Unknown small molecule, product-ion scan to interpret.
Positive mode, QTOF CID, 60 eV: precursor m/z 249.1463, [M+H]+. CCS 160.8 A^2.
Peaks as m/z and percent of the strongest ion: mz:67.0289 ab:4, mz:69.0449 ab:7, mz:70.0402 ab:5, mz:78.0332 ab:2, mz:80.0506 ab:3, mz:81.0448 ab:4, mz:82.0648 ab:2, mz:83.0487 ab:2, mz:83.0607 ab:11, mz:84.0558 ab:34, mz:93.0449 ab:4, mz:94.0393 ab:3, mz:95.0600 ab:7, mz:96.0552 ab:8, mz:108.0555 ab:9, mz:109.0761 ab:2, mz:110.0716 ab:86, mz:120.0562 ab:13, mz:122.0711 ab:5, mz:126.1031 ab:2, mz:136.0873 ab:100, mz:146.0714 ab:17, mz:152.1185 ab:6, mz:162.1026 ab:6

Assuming [M+H]+, what neutral mass results? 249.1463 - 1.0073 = 248.1390 Da.
12 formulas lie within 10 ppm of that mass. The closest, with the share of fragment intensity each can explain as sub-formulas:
C13H19F3O +0.9 ppm, 75%
C11H16N6O +1.9 ppm, 100%
C15H20O3 -9.0 ppm, 86%
For C11H16N6O, m/z 69.0449 corresponds to C3H5N2+; C15H20O3 offers no such fragment.
With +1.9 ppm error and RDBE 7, C11H16N6O fits the fragments better than the alternatives.
MS2 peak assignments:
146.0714 C8H8N3+, loss of C3H9N3O
136.0873 C7H10N3+, loss of C4H7N3O
120.0562 C6H6N3+, loss of C5H11N3O
110.0716 C5H8N3+, loss of C6H9N3O
84.0558 C3H6N3+, loss of C8H11N3O
Pretty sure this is CC(C)c1cc(NC(=O)C(C)n2cncn2)[nH]n1 - formula checks out as C11H16N6O.
Exact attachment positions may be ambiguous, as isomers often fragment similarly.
